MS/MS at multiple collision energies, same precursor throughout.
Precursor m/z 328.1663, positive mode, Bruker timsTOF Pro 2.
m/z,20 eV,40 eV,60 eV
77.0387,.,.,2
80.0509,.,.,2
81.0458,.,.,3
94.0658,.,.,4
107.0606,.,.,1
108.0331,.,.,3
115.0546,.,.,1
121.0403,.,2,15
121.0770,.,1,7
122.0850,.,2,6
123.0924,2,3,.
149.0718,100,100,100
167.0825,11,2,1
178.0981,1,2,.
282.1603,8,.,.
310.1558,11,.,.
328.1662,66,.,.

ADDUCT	[M+H]+
FRAGMENTS	310.1558 C18H20N3O2+; 149.0718 C8H9N2O+; 121.0403 C6H5N2O+
FORMULA	C18H21N3O3
SMILES	CC(CNC(=O)c1cnn2c1CCCC2)(C(=O)O)c1ccccc1
